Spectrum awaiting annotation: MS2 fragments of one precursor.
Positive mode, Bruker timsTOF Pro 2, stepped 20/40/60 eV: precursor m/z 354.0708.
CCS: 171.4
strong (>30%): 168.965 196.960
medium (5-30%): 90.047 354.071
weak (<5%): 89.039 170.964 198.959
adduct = [M+H]+
neutral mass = 353.0627
fragments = 196.960 C8H6BrO+; 168.965 C7H6Br+; 90.047 C7H6+; 89.039 C7H5+
formula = C16H20BrNO3
smiles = Cc1cc(Br)ccc1C(=O)N1CCCC(CCC(=O)O)C1
